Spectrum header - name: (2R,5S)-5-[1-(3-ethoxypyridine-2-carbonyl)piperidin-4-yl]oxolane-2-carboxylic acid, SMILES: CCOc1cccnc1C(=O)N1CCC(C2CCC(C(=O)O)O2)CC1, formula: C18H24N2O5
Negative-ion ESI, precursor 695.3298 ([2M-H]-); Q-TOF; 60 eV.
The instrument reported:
  198.114(12)
  273.123(9)
  319.129(39)
  347.160(100)
